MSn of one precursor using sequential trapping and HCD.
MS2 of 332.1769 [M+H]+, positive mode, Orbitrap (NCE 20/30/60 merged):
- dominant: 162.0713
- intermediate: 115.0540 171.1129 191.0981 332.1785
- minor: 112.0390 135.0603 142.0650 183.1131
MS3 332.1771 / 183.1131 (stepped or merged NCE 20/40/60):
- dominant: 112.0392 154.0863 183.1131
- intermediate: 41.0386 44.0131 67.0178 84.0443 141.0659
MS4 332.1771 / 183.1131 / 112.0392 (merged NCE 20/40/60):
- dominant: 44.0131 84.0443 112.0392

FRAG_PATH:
C18H23FN3O2+, minus C9H8FN gives C9H15N2O2+, minus C4H9N gives C5H6NO2+
- Molecular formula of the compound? C18H22FN3O2
- Output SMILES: C1C(C(=O)NC(C)C)CC(=O)N1CCc1c[nH]c2ccc(F)cc12
